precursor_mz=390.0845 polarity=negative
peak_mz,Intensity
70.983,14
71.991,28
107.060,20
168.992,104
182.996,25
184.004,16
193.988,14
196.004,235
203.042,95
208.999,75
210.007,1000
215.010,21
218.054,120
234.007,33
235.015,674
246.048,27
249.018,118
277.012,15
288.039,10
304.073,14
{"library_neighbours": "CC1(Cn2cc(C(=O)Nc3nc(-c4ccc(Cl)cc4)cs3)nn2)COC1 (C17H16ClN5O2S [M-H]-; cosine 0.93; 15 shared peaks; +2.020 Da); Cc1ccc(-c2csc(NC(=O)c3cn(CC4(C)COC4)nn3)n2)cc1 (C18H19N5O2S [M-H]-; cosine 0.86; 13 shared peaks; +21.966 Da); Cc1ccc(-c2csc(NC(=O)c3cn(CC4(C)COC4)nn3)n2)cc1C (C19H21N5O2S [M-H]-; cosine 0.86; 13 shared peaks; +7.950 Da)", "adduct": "[M-H]-", "neutral_mass": "391.0915", "candidate_formulas": "C17H15F2N5O2S (+0.8 ppm), C13H14N9O4P (+2.9 ppm), C11H18ClN9O3S (-6.2 ppm); 159 CHNOPSFCl formulas within 10 ppm", "formula": "C17H15F2N5O2S", "precursor_ion": "C17H14F2N5O2S-", "rdbe": "12", "smiles": "CC1(Cn2cc(C(=O)Nc3nc(-c4ccc(F)c(F)c4)cs3)nn2)COC1", "instrument": "Bruker timsTOF Pro 2", "collision_energy": "40 eV", "ccs": "199.7"}
